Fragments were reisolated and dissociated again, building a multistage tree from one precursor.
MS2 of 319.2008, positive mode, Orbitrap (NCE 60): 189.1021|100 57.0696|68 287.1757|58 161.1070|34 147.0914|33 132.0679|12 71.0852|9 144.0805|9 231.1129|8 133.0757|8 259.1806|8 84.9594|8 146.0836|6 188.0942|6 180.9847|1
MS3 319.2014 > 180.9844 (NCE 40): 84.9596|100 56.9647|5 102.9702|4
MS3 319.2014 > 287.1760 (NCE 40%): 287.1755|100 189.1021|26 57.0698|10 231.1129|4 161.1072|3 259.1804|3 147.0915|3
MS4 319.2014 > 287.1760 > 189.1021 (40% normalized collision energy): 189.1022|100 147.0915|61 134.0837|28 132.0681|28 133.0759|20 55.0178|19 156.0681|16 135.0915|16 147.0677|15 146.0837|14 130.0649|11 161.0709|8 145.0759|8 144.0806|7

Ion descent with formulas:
C18H27N2O3+ -(CH4O)-> C17H23N2O2+ -(C6H10O)-> C11H13N2O+
Question: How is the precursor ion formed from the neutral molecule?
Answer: [M+H]+
Question: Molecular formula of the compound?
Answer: C18H26N2O3
Question: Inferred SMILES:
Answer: O=C1CCc2cc(NC(=O)CC(C)(C)C)ccc2N1CCOC
Question: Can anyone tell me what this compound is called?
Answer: N-[1-(2-METHOXYETHYL)-2-OXO-1,2,3,4-TETRAHYDROQUINOLIN-6-YL]-3,3-DIMETHYLBUTANAMIDE
